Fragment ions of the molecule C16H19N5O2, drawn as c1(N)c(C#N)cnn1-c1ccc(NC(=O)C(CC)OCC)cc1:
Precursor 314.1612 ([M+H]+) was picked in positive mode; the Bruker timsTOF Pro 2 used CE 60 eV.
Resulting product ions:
mass/charge rel_int     Ion
-----------------------------------
157.064     100
144.057     93
171.068     86          C9H7N4+
184.075     79
156.058     59          C9H6N3+
210.078     58          C11H8N5+
183.069     52          C10H7N4+
224.094     49          C12H10N5+
119.061     44
133.064     34
198.082     33
129.046     32
172.076     31          C11H10NO+
211.063     29          C11H7N4O+
197.082     28
117.045     25
